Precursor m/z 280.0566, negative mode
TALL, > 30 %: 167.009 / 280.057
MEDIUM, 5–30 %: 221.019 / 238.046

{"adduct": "[M-H]-", "formula": "C12H12FN3O2S", "precursor_ion": "C12H11FN3O2S-", "fragments": "238.046 C10H9FN3OS-, 221.019 C10H6FN2OS-, 167.009 C7H4FN2S-", "groups": "amide, benzene ring, thiazole, aryl fluoride", "smiles": "CC(=O)NCCC(=O)Nc1nc2ccc(F)cc2s1", "instrument": "Bruker timsTOF Pro 2", "collision_energy": "20 eV", "ccs": "162.3"}
